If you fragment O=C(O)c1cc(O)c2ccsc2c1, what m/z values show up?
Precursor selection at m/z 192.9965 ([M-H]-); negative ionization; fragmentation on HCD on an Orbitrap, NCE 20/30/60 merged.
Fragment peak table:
   mass/charge    rel. int. %          label
============================================
      149.0061            100        C8H5OS-
      192.9961             31       C9H5O3S-
      120.0035             14         C7H4S-
      121.0112              7         C7H5S-
       80.9800              5
       89.0392              4
